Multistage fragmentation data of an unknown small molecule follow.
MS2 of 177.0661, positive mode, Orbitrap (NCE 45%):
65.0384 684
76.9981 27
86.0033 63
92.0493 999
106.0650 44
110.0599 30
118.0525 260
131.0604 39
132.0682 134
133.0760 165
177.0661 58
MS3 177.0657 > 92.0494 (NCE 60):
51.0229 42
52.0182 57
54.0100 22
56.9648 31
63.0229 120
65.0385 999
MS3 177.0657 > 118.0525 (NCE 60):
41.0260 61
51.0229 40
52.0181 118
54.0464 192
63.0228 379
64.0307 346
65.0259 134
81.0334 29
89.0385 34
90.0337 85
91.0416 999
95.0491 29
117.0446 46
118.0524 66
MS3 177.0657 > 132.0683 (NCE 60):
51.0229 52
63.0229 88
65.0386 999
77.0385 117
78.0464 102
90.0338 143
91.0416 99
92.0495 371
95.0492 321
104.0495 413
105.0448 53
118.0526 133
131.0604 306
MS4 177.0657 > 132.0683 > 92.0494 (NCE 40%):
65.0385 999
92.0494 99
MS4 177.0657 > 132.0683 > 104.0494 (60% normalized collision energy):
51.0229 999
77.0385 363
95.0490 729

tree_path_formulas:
C9H9N2O2+ -(C2H3O2)-> C7H6N2+
C9H9N2O2+ -(CHO2)-> C8H8N2+ -(C2H2N)-> C6H6N+
C9H9N2O2+ -(CHO2)-> C8H8N2+ -(CH2N)-> C7H6N+
Precursor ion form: [M+H]+
Formula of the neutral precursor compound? C9H8N2O2
Enter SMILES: Cn1nc2ccccc2c1C(=O)O
